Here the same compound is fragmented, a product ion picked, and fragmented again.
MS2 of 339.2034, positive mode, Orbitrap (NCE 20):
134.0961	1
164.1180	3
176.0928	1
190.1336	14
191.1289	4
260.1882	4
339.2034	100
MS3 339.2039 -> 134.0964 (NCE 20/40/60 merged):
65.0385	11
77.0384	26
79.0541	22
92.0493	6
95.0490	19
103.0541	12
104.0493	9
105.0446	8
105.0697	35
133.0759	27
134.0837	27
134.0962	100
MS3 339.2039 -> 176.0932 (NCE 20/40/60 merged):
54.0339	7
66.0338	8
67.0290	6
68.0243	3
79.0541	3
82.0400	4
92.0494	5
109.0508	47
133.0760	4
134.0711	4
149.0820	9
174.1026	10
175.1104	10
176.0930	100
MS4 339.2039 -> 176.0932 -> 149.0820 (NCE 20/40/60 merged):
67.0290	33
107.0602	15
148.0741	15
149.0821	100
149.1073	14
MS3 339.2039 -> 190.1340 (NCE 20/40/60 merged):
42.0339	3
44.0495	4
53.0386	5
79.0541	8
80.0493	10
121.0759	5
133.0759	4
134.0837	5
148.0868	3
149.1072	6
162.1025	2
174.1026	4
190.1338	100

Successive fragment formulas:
C17H23N8+ -(C9H13N3)-> C8H10N5+ -(CHN)-> C7H9N4+
C17H23N8+ -(C6H7N5)-> C11H16N3+
1. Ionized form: [M+H]+
2. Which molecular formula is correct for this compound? C17H22N8
3. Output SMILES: C1CN(c2nc(C)nc(C)c2C)CCN1c1cc(C)nc2ncnn12
4. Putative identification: 2,4,5-trimethyl-6-(4-{5-methyl-[1,2,4]triazolo[1,5-a]pyrimidin-7-yl}piperazin-1-yl)pyrimidine
